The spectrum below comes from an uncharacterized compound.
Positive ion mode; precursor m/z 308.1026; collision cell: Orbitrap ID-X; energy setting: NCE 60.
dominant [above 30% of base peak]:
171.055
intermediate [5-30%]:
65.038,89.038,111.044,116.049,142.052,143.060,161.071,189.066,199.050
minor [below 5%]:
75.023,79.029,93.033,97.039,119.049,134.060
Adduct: [M+H]+
Neutral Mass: 307.0957
Precursor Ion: C17H14N3O3+
Fragments: 171.055 C10H7N2O+; 143.060 C9H7N2+; 65.038 C5H5+
Formula: C17H13N3O3
Rdbe: 13
Groups: amide; phenol; benzene ring
Smiles: O=C(Nc1ccccc1O)c1cccc(Oc2cnccn2)c1
Name: N-(2-hydroxyphenyl)-3-(pyrazin-2-yloxy)benzamide
